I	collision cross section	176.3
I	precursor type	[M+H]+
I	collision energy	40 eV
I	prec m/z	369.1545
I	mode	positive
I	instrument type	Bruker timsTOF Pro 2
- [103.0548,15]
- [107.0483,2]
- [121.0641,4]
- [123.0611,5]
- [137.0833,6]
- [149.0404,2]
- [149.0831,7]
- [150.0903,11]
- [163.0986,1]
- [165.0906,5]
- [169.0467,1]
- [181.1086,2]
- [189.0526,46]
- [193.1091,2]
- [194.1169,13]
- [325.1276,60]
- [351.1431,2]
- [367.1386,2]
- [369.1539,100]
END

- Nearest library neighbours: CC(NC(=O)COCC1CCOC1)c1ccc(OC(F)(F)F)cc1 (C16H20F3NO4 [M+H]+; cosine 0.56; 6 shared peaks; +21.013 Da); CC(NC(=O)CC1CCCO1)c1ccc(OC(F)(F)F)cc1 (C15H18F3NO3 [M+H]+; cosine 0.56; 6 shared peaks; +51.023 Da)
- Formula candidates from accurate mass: C9H21ClF4N8O (+2.5 ppm), C13H25ClN4O6 (+2.6 ppm), C11H21F5N4O4 (-2.9 ppm), C17H19F3N4O2 (+3.3 ppm), C13H25ClF4N2O3 (-4.8 ppm); 88 CHNOPSFCl formulas within 10 ppm
- Proposed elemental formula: C17H19F3N4O2
- Annotated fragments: 325.1276 C15H16F3N4O+; 189.0526 C9H8F3O+; 121.0641 C8H9O+
- Diagnostic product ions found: 107.0483 = hydroxybenzyl
- Please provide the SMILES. FC(F)(F)Oc1ccc(CCNc2ccnc(N3CCOCC3)n2)cc1
